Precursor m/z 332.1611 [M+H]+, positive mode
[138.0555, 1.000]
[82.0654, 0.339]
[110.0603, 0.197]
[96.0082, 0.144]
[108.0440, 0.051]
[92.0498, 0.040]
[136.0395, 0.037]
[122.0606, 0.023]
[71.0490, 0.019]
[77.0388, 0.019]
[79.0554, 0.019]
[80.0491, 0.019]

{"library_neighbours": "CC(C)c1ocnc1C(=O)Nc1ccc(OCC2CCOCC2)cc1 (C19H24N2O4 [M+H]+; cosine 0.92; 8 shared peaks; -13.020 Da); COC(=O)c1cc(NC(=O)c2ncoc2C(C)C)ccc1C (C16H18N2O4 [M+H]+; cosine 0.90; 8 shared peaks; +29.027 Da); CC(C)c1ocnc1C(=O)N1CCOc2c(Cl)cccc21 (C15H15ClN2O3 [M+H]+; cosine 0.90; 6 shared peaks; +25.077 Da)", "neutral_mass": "331.1532", "formula": "C17H21N3O4", "fragments": "138.0555 C7H8NO2+, 110.0603 C6H8NO+, 108.0440 C6H6NO+, 96.0082 C4H2NO2+, 82.0654 C5H8N+", "smiles": "CCNC(=O)COc1cccc(NC(=O)c2ncoc2C(C)C)c1", "instrument": "Bruker timsTOF Pro 2", "collision_energy": "60 eV", "ccs": "178.6"}
